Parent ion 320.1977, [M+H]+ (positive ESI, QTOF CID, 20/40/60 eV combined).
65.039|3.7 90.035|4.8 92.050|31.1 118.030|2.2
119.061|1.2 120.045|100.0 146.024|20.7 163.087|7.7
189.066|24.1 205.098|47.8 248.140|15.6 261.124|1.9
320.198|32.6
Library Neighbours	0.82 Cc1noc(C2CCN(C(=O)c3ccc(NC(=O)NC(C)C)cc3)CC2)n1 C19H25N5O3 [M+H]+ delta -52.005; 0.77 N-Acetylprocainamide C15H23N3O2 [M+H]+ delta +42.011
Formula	C17H25N3O3
Fragments	205.098 C11H13N2O2+, 120.045 C7H6NO+, 92.050 C6H6N+
Groups	amide; urea; benzene ring; morpholine
Smiles	CC(C)NC(=O)Nc1ccc(C(=O)N2CCOCC2(C)C)cc1
